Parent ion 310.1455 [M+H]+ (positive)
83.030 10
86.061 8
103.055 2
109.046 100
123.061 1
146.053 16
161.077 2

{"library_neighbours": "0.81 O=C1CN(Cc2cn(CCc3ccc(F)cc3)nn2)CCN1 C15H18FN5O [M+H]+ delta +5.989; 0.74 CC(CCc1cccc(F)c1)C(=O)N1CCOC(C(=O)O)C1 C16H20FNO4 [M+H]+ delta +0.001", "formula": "C16H20FNO4", "precursor_ion": "C16H21FNO4+", "fragments": "146.053 C10H7F+, 109.046 C7H6F+, 86.061 C4H8NO+", "smiles": "CC(CC(=O)N1CCOC(C(=O)O)C1)Cc1cccc(F)c1", "instrument": "Bruker timsTOF Pro 2", "collision_energy": "60 eV", "ccs": "165.0"}
